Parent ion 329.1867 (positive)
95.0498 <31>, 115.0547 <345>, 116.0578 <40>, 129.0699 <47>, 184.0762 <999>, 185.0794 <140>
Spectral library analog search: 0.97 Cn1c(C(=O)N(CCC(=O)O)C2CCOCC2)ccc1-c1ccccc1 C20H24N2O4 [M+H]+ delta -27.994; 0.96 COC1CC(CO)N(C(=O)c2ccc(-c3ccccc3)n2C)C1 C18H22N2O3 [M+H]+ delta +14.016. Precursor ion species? [M+H]+. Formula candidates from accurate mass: C19H24N2O3 (+2.2 ppm), C15H30ClFO4 (-6.8 ppm), C13H29ClN2O5 (+8.9 ppm), C16H25F5O (-9.5 ppm); 37 CHNOPSFCl formulas within 10 ppm. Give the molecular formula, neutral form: C19H24N2O3. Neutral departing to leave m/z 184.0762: C7H15NO2. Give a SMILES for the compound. Cn1c(C(=O)NCC(O)C2CCOCC2)ccc1-c1ccccc1. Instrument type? Bruker timsTOF Pro 2. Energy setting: stepped 20/40/60 eV. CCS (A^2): 186.2.
